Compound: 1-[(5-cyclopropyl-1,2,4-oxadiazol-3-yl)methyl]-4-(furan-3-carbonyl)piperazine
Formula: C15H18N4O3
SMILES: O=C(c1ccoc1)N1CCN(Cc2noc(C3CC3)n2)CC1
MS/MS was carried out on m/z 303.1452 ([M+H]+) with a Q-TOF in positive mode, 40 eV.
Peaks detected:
mz 95.0130 abund 1.00
mz 98.0841 abund 0.03
mz 138.0552 abund 0.20
mz 164.0710 abund 0.13
mz 193.0976 abund 0.10
Collision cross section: 175.8
